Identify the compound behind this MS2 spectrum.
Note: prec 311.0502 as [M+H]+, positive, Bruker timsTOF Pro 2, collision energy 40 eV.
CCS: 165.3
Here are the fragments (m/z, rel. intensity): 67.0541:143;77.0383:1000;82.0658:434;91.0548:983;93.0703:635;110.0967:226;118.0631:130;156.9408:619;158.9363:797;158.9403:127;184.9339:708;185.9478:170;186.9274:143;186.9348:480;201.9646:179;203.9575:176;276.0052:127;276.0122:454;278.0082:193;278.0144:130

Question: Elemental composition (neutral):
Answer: C12H15BrN4O
Question: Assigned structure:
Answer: NC1CC(NC(=O)c2ncc(Br)cn2)C12CCC2
